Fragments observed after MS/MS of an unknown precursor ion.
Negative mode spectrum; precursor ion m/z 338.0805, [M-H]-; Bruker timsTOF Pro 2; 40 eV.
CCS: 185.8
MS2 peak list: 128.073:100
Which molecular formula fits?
C16H18ClNO5
What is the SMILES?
CC1(C(=O)O)CCN(C(=O)Cc2cc(Cl)c3c(c2)OCCO3)C1
